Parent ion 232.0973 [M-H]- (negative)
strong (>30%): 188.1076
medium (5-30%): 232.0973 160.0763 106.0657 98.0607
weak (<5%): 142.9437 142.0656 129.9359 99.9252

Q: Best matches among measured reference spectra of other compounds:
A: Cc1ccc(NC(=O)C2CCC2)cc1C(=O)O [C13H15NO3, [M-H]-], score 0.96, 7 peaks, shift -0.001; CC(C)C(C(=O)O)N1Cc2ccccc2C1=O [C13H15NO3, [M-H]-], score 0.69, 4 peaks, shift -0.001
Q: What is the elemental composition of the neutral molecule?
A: C13H15NO3
Q: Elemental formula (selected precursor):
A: C13H14NO3-
Q: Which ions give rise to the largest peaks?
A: 188.1076 C12H14NO-; 160.0763 C10H10NO-; 98.0607 C5H8NO-
Q: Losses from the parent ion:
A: CO2 (carbon dioxide) to 188.1076
Q: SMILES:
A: Cc1ccc(C(=O)O)cc1NC(=O)C1CCC1
Q: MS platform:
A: Orbitrap ID-X
Q: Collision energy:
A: 30% (normalized)
